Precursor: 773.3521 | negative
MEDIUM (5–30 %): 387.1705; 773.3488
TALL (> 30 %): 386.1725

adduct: [2M-H]-
neutral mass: 387.1794
formula: C20H25N3O5
instrument: Bruker timsTOF Pro 2
collision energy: 20 eV
ccs: 261.6
